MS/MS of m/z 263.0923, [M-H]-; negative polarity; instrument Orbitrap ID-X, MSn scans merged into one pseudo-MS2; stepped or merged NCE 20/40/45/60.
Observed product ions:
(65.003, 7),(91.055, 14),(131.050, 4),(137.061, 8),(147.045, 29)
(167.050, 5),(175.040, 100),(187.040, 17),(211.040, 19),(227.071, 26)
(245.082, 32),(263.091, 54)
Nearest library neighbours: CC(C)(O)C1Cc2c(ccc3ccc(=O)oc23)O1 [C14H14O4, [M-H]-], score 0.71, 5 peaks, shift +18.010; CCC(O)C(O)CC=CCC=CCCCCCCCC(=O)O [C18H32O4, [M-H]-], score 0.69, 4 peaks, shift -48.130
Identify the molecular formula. C14H16O5
From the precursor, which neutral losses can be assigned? H2O (water) to 245.082; H4O2 (two waters) to 227.071
Which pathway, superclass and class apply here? Shikimates and Phenylpropanoids; Coumarins; Simple coumarins
Structural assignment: CC(C)(O)C(O)Cc1cc2ccc(=O)oc2cc1O
What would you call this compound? (+)-Peusedanol
